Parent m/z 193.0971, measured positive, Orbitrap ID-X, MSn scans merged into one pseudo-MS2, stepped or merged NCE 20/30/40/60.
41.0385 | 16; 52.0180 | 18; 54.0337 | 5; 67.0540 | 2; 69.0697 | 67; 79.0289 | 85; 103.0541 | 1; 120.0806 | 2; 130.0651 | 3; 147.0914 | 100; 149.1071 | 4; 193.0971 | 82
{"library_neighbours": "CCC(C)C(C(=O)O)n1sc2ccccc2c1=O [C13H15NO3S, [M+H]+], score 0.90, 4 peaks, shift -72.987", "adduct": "[M+H]+", "formula": "C10H12N2O2", "fragments": "149.1071 C9H13N2+, 147.0914 C9H11N2+, 79.0289 C4H3N2+, 69.0697 C5H9+, 41.0385 C3H5+", "smiles": "c1cnc(C2CCCC2)nc1C(=O)O"}
